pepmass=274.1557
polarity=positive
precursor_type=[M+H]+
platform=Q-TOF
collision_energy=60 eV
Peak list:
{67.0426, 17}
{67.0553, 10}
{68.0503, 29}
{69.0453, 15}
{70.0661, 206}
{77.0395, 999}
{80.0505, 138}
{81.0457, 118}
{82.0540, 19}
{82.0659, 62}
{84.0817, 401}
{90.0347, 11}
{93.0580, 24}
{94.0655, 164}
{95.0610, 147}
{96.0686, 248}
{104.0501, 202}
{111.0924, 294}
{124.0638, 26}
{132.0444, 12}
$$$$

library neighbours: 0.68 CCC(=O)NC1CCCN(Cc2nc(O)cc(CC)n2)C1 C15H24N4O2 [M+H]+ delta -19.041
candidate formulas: C10H22F3N3S (-0.8 ppm), C7H21ClFN7O (+1.5 ppm), C15H19N3O2 (+2.6 ppm), C12H23ClF3N (+4.8 ppm); 13 CHNOPSFCl formulas within 10 ppm
formula: C15H19N3O2
fragments: 111.0924 C6H11N2+; 77.0395 C6H5+
diagnostic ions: 77.0395 = phenyl
smiles: C(C)(C)c1c(NC(C)=O)c(=O)n(-c2ccccc2)n1C
